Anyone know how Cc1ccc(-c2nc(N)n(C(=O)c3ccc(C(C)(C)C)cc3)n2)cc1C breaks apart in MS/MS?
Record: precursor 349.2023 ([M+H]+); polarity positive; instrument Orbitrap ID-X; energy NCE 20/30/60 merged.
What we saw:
'161.0959' '100'; '349.2023' '24'; '146.0723' '10'; '105.0695' '5'; '91.0539' '4'; '118.0774' '2'.
